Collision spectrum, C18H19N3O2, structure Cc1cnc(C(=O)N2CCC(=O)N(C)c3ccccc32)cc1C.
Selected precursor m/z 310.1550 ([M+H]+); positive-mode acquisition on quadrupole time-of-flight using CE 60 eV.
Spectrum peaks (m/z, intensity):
LARGE [>30%]: 106.0655 [C7H8N+] 77.0394 [C6H5+] 79.0549 [C6H7+]. MEDIUM [5-30%]: 238.1346 [C15H16N3+] 223.1109 222.1034 [C14H12N3+] 236.1185 [C15H14N3+] 133.0764 [C8H9N2+]. SMALL [<5%]: 124.0760 131.0609 [C8H7N2+] 197.1078 [C13H13N2+] 181.0766 [C12H9N2+].
